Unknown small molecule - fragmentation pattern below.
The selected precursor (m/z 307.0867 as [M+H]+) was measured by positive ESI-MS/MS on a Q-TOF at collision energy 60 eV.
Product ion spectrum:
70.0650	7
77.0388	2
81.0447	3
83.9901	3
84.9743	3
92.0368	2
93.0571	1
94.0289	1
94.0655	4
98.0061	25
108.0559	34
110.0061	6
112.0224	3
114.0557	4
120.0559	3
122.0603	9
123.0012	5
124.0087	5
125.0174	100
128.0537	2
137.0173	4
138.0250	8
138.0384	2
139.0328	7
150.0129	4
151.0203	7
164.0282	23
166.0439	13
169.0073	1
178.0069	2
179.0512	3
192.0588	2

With [M+H]+ as the ion type, we get M = 307.0867 - 1.0073 = 306.0794.
10 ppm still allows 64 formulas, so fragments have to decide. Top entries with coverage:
C10H15FN4O4S -1.2 ppm, 98%
C13H14N4O3S +2.5 ppm, 98%
C8H15ClN8OS +5.3 ppm, 96%
Equal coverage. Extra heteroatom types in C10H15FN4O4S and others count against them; C13H14N4O3S stands (+2.5 ppm, RDBE 9).
Fragments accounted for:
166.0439 C7H8N3S+, loss of C6H7NO3
164.0282 C7H6N3S+, loss of C6H9NO3
150.0129 C6H4N3S+, loss of C7H11NO3
139.0328 C6H7N2S+, loss of C7H8N2O3
138.0250 C6H6N2S+, loss of C7H9N2O3
125.0174 C5H5N2S+, loss of C8H10N2O3
124.0087 C5H4N2S+, loss of C8H11N2O3
123.0012 C5H3N2S+, loss of C8H12N2O3
70.0650 C4H8N+, loss of C9H7N3O3S; pyrrolinium (proline/pyrrolidine immonium)
The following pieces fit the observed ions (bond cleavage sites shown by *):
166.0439 *c1cnc(-c2cnn(C)c2)s1
164.0282 *c1cnc(-c2cnn(C)c2)s1
150.0129 *c1cnc(-c2cnn(*)c2)s1
70.0650 *C1CCCN1*
Solution: 1-[2-(1-methyl-1H-pyrazol-4-yl)-1,3-thiazole-5-carbonyl]pyrrolidine-2-carboxylic acid (C13H14N4O3S), SMILES Cn1cc(-c2ncc(C(=O)N3CCCC3C(=O)O)s2)cn1.
